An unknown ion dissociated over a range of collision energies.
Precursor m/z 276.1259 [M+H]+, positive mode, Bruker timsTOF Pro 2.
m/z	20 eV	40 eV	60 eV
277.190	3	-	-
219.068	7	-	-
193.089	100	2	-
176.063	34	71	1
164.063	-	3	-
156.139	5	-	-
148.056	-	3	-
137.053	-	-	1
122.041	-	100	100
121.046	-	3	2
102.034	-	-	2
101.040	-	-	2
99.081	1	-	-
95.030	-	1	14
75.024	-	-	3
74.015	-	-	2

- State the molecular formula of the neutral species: C13H14FN5O
- Structure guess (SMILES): O=C(NCc1nc(-c2ccc(F)cc2)n[nH]1)NC1CC1
